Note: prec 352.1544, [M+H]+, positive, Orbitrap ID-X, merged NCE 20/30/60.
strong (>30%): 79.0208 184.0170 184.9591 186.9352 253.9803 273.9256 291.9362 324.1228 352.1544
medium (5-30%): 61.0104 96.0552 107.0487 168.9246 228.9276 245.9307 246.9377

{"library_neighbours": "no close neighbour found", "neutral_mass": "351.1477", "candidate_formulas": "C14H21N7O2S (-1.8 ppm), C13H25N3O6S (+2.0 ppm), C16H24F3NO2S (-2.5 ppm), C9H24F2N5O5P (-3.4 ppm); 29 CHNOPSFCl formulas within 5 ppm", "formula": "C14H21N7O2S", "fragments": "324.1228 C12H18N7O2S+", "rdbe": "8", "smiles": "CCNc1nc(NCC)nc(Nc2nc(C)c(C(=O)OCC)s2)n1"}
